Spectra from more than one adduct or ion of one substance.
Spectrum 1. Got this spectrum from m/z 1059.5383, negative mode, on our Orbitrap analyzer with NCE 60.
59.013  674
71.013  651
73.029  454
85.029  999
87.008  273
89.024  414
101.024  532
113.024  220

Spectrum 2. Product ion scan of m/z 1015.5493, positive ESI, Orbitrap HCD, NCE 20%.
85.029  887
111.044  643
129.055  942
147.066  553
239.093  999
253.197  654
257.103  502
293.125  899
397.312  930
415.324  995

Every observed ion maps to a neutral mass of 1014.5401 from 1059.5383 as [M+HCOO]-; 1014.5420 from 1015.5493 as [M+H]+.
1. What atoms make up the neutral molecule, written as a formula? C51H82O20
2. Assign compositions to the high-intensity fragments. from the [M+H]+ precursor, 415.324 C27H43O3+; 397.312 C27H41O2+; 293.125 C12H21O8+; 129.055 C6H9O3+; 85.029 C4H5O2+
3. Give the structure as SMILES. CC1CCC2(OC1)OC1CC3C4CC=C5CC(OC6OC(CO)C(OC7OC(C)C(OC8OC(C)C(O)C(O)C8O)C(O)C7O)C(O)C6OC6OC(C)C(O)C(O)C6O)CCC5(C)C4CCC3(C)C1C2C
4. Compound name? Formosanin C
5. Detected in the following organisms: Paris polyphylla, Trachycarpus wagnerianus, among others
